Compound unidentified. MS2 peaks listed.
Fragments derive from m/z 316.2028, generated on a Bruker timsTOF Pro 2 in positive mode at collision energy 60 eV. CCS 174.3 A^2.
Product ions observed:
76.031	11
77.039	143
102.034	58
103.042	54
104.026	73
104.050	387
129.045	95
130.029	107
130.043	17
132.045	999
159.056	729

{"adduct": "[M+H]+", "neutral_mass": "315.1947", "precursor_ion": "C18H26N3O2+", "fragments": "159.056 C9H7N2O+; 130.029 C8H4NO+; 77.039 C6H5+", "diagnostic_ions": "77.039 = phenyl", "formula": "C18H25N3O2", "rdbe": "8", "groups": "amide; benzene ring", "smiles": "O=C(Cn1ncc2ccccc2c1=O)N(CC(C)C)CC(C)C"}
